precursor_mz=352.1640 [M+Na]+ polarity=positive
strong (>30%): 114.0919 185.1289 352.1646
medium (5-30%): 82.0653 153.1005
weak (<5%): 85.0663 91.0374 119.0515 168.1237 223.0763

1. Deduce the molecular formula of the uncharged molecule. C18H23N3O3
2. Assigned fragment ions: 185.1289 C9H17N2O2+; 153.1005 C6H14N2NaO+; 114.0919 C6H12NO+; 82.0653 C5H8N+
3. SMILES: CNC(=O)C1(COC)CCCN1Cc1cc(-c2ccccc2)on1
4. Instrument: Bruker timsTOF Pro 2
5. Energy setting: 20/40/60 eV combined
6. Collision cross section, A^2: 188.0
